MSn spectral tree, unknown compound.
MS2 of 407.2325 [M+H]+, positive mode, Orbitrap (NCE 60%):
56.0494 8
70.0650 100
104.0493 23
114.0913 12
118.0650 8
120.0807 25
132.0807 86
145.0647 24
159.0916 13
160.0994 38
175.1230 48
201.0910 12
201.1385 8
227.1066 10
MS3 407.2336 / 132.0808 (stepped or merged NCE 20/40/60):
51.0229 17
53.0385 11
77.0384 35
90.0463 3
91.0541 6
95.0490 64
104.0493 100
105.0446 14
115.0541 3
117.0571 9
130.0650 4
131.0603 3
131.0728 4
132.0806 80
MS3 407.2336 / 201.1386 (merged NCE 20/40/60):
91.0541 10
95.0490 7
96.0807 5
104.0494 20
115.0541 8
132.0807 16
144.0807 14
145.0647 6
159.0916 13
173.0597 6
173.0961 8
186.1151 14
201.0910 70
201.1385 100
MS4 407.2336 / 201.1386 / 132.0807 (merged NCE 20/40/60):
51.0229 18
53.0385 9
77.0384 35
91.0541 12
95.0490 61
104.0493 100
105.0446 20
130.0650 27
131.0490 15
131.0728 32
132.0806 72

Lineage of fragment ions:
C25H31N2O3+, minus C16H21NO3 gives C9H10N+
C25H31N2O3+, minus C12H14O3 gives C13H17N2+, minus C4H7N gives C9H10N+
Q: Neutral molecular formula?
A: C25H30N2O3
Q: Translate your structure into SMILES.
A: OC(COc1ccc2oc3c(c2c1)CCCC3)CN1CCN(c2ccccc2)CC1
